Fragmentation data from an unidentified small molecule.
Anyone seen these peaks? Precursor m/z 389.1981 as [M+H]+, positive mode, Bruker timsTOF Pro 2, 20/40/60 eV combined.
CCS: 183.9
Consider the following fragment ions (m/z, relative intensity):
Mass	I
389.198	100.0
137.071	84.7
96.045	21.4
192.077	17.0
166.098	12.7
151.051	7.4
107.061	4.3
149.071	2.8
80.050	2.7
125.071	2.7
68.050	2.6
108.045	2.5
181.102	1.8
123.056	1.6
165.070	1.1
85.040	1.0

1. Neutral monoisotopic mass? 388.1899
2. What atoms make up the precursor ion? C23H25N4O2+
3. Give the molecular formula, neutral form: C23H24N4O2
4. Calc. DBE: 14
5. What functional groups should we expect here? methoxy, urea, benzene ring, pyrimidine
6. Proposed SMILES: COc1ncnc2c1CN(C(=O)NCCc1ccc(-c3ccccc3)cc1)CC2
